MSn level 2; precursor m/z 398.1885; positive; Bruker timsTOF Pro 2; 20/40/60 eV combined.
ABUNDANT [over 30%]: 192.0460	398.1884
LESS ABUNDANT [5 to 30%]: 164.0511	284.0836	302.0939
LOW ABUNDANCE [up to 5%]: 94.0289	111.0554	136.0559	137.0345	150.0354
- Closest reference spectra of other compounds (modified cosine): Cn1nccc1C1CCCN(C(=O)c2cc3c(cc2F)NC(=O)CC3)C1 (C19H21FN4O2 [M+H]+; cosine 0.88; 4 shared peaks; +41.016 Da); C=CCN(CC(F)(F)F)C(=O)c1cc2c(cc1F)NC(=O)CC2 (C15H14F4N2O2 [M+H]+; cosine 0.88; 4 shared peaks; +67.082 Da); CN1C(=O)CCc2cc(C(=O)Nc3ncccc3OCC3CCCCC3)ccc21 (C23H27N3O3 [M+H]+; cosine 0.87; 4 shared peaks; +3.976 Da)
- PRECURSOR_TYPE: [M+H]+
- What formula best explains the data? C22H24FN3O3
- MS2 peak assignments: 302.0939 C15H13FN3O3+, 284.0836 C15H11FN3O2+, 192.0460 C10H7FNO2+, 164.0511 C9H7FNO+, 136.0559 C8H7FN+
- Annotated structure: O=C1CCc2cc(C(=O)Nc3ncccc3OCC3CCCCC3)c(F)cc2N1
